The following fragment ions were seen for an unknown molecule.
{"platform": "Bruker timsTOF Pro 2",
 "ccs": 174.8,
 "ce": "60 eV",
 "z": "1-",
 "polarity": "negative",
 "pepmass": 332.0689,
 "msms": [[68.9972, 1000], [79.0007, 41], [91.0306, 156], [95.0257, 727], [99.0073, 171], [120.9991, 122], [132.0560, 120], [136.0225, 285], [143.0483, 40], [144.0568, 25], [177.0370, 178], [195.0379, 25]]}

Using [M-H]-, the arithmetic 332.0689 + 1.0073 gives 333.0762 Da for M.
Against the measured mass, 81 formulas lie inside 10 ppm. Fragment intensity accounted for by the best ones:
C13H14F3N3O2S +0.9 ppm, 100%
C10H13ClFN7O3 +2.8 ppm, 100%
C12H13F2N3O6 -3.2 ppm, 100%
C9H13FN7O4P +3.3 ppm, 100%
No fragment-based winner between C13H14F3N3O2S and C12H13F2N3O6; C13H14F3N3O2S is assigned (+0.9 ppm, RDBE 7).
Annotated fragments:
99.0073 C2H2F3O-, loss of C11H11N3OS
79.0007 C2HF2O-, loss of C11H12FN3OS
68.9972 C3HO2-, loss of C10H12F3N3S
Fragment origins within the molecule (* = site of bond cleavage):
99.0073 *OCC(F)(F)F
68.9972 *OCCC(*)=O
Record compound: N-[4-(1-methyl-1H-pyrrol-2-yl)-1,3-thiazol-2-yl]-3-(2,2,2-trifluoroethoxy)propanamide [C13H14F3N3O2S] Cn1cccc1-c1csc(NC(=O)CCOCC(F)(F)F)n1
